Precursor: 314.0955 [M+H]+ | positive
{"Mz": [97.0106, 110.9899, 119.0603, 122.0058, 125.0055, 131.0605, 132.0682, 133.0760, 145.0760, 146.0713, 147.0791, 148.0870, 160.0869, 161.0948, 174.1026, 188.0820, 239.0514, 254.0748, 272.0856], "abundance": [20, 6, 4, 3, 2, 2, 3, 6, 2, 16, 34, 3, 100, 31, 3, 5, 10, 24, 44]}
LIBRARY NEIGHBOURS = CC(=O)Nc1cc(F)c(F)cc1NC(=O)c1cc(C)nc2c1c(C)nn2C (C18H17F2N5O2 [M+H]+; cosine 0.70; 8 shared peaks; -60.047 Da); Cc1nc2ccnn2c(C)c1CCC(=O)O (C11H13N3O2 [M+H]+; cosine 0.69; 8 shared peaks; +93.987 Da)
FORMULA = C16H15N3O2S
FRAGMENTS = 272.0856 C14H14N3OS+; 254.0748 C14H12N3S+; 161.0948 C9H11N3+; 160.0869 C9H10N3+; 147.0791 C8H9N3+; 146.0713 C8H8N3+; 110.9899 C5H3OS+; 97.0106 C5H5S+
SMILES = CC(=O)N=c1n(C)c2ccccc2n1CC(=O)c1cccs1
INSTRUMENT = Orbitrap ID-X
COLLISION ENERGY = 60% (normalized)
